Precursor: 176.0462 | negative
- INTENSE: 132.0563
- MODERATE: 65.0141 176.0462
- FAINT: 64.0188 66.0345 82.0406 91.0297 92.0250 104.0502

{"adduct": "[M-H]-", "candidate_formulas": "C8H7N3O2 (-2.0 ppm)", "formula": "C8H7N3O2", "fragments": "132.0563 C7H6N3-", "neutral_losses": "CO2 (carbon dioxide) to 132.0563", "smiles": "Cc1c(C(=O)O)cnc2ccnn12", "name": "7-methylpyrazolo[1,5-a]pyrimidine-6-carboxylic acid", "instrument": "Orbitrap ID-X", "collision_energy": "NCE 15/20/60 merged"}
